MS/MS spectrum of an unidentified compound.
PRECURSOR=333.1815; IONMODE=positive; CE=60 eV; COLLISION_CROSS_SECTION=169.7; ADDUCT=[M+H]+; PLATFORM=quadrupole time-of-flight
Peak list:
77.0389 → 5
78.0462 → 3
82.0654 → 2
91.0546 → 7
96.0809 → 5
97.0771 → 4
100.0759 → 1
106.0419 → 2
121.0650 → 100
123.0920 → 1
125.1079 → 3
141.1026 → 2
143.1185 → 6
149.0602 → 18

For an [M+H]+ ion, the uncharged species has mass 333.1815 - 1.0073 = 332.1742 Da.
Taking C18H24N2O4 from the 35 candidates at 10 ppm (+1.9 ppm error, RDBE 8).
Subformula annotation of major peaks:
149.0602 C9H9O2+, loss of C9H16N2O2
143.1185 C7H15N2O+, loss of C11H10O3
121.0650 C8H9O+, loss of C10H16N2O3
97.0771 C5H9N2+, loss of C13H16O4
96.0809 C6H10N+, loss of C12H15NO4
91.0546 C7H7+, loss of C11H18N2O4; benzyl/tropylium
78.0462 C6H6+, loss of C12H19N2O4
77.0389 C6H5+, loss of C12H20N2O4; phenyl
Structural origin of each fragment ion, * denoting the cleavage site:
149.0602 *C1COc2cc(OC)ccc21
143.1185 *N1CCN2CC(O)CC2C1
121.0650 *c1ccc2c(c1)OCC2*
Everything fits COc1ccc2c(c1)OCC2CC(=O)N1CCN2CC(O)CC2C1, a C18H24N2O4 molecule.
